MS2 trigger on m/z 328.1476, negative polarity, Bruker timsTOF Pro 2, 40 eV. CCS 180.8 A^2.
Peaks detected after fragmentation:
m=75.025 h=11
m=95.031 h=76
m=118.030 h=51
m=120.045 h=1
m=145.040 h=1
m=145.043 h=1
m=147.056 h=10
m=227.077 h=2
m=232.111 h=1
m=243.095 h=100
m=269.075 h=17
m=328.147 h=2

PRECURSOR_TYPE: [M-H]-
Give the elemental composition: C18H20FN3O2
Compound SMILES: CC(C)NC(=O)NCc1cccc(NC(=O)c2cccc(F)c2)c1
